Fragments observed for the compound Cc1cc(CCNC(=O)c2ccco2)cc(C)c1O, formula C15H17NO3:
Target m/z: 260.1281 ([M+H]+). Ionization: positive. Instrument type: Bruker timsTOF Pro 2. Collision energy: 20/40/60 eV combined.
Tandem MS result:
77.039	9	C6H5+
79.055	6	C6H7+
91.055	19	C7H7+
93.071	4	C7H9+
95.013	4	C5H3O2+
103.055	4	C8H7+
105.070	19	C8H9+
115.055	7	C9H7+
116.062	9	C9H8+
119.086	3	C9H11+
121.102	9	C9H13+
129.070	2	C10H9+
131.086	7	C10H11+
133.065	4	C9H9O+
134.073	4	C9H10O+
149.097	100	C10H13O+
260.128	3	C15H18NO3+
